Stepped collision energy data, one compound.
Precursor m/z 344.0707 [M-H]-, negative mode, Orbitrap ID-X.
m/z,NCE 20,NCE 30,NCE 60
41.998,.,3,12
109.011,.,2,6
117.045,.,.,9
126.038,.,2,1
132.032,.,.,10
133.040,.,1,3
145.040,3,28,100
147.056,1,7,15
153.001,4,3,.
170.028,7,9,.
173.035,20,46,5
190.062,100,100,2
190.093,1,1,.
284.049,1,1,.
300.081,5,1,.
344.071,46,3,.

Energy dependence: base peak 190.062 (C9H8N3O2-) at low CE -> 145.040 (C8H5N2O-) at high CE.
fragments	190.062 C9H8N3O2-, 173.035 C9H5N2O2-, 147.056 C8H7N2O-, 145.040 C8H5N2O-, 41.998 CNO-
formula	C16H15N3O4S
smiles	O=C(O)CC(NC(=O)Cn1c(=O)[nH]c2ccccc21)c1cccs1
